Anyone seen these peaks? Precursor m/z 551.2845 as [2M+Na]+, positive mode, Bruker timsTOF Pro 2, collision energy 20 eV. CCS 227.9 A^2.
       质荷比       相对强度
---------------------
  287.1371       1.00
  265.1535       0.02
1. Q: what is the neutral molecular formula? C14H20N2O3
2. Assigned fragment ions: 287.1371 C14H20N2NaO3+
